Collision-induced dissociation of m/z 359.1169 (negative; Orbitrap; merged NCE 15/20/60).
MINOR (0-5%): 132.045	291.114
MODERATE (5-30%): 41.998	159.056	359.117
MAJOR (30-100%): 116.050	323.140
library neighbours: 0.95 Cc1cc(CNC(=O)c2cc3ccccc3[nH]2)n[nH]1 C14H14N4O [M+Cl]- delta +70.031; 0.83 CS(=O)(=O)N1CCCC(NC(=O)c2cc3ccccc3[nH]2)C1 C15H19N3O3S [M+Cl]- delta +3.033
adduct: [M+Cl]-
formula: C19H20N2O3
fragments: 323.140 C19H19N2O3-, 41.998 CNO-
smiles: COc1cccc(C(CNC(=O)c2cc3ccccc3[nH]2)OC)c1
